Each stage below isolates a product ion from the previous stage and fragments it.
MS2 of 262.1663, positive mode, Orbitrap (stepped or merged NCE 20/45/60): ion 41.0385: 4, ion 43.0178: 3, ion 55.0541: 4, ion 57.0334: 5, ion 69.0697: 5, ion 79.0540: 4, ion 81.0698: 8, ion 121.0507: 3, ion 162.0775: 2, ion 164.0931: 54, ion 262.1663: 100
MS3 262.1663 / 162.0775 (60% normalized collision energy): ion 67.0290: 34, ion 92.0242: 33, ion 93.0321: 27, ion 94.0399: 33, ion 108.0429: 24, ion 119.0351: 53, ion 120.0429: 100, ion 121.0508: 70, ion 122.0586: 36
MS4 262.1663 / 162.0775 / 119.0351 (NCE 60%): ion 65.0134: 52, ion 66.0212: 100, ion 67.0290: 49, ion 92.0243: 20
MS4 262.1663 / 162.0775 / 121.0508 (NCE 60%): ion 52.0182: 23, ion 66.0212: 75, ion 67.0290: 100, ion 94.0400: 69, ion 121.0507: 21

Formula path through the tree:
C13H20N5O+, minus C6H12O gives C7H8N5+, minus C2H5N gives C5H3N4+
C13H20N5O+, minus C6H12O gives C7H8N5+, minus C2H3N gives C5H5N4+
1. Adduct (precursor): [M+H]+
2. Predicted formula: C13H19N5O
3. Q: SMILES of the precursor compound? CN(C)c1ncnc2c1ncn2CC1CCCOC1
